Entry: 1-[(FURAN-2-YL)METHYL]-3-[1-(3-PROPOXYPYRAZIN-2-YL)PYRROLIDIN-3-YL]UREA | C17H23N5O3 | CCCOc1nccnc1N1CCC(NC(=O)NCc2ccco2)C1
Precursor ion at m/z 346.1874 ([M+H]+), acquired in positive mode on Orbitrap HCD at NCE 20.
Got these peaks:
346.1869:45 249.1345:93 247.0712:18 223.1552:100 219.0764:18 181.1082:4 161.0958:4 81.0329:15
